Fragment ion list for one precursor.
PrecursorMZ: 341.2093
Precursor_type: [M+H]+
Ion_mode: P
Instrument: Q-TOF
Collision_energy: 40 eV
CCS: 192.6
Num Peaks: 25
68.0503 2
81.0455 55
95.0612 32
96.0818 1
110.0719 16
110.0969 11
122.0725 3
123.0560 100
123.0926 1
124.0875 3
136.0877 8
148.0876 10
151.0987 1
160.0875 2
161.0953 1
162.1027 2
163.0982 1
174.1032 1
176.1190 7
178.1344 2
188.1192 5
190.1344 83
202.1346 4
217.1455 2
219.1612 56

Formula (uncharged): C18H24N6O. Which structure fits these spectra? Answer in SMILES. C1CC1c1n[nH]c(C2CN(C(=O)CCc3c[nH]cn3)CC2C2CC2)n1.
